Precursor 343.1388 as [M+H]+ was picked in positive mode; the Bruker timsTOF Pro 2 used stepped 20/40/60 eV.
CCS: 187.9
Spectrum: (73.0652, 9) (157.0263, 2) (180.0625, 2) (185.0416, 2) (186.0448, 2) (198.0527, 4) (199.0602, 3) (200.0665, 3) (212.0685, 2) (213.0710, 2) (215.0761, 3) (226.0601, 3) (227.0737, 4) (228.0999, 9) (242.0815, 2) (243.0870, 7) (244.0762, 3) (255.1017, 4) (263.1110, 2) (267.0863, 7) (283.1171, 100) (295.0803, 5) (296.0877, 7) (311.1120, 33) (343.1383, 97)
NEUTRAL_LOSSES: CH4O (methanol) to 311.1120. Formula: C15H17F3N4O2. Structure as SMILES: COC(C)(C)C(=O)Nc1cc(-c2n[nH]c(C)n2)cc(C(F)(F)F)c1.
